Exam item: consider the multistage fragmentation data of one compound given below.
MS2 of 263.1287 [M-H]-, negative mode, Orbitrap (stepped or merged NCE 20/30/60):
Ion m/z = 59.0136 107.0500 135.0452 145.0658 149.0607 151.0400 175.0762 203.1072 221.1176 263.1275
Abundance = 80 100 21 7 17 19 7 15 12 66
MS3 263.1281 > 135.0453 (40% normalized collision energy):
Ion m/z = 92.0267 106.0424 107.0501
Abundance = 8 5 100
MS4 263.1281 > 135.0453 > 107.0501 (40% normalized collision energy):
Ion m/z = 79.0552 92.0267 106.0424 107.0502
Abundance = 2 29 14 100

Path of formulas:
C15H19O4- -(C7H12O2)-> C8H7O2- -(CO)-> C7H7O-
Formula: C15H20O4
Class: Lipids and lipid-like molecules > Prenol lipids > Sesquiterpenoids
Np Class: Terpenoids > Meroterpenoids
Smiles: Cc1ccc(C(C)(O)C(=O)C=CC(C)(C)O)c(O)c1
Name: Ligustiphenol
